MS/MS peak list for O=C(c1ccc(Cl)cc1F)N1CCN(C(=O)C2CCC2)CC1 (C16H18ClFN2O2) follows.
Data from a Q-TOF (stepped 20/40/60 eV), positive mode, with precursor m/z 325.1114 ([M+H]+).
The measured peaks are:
major, above 30% of base peak: 156.986, 243.070
moderate, 5-30%: 128.991, 200.028, 325.111
